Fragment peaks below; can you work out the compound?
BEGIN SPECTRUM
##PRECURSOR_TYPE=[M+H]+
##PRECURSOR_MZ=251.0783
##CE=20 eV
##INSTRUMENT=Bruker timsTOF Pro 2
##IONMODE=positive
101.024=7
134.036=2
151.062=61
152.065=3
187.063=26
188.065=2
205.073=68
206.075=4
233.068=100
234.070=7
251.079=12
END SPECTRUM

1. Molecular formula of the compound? C10H10N4O4
2. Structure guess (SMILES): c1(NC(=O)CCC(=O)O)ccc2[nH]c(=O)[nH]c2n1
